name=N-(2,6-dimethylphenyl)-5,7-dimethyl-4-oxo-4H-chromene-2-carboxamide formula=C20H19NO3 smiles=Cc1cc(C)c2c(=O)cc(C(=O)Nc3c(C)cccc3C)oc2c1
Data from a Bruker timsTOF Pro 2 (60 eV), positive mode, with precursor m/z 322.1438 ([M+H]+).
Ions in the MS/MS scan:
{"ms2": [[77.039,0.96,"C6H5+"],[79.055,0.63],[91.055,0.56,"C7H7+"],[93.070,0.15,"C7H9+"],[103.055,0.72,"C8H7+"],[105.071,1.00,"C8H9+"],[115.055,0.19,"C9H7+"],[117.058,0.12,"C8H7N+"],[117.071,0.33,"C9H9+"],[119.086,0.34],[121.066,0.15],[128.063,0.14,"C10H8+"],[129.070,0.12,"C10H9+"],[131.050,0.10,"C9H7O+"],[132.058,0.17,"C9H8O+"],[141.058,0.10],[149.061,0.46],[156.082,0.11],[173.061,0.24,"C11H9O2+"],[175.077,0.56,"C11H11O2+"]]}
Collision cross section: 183.0
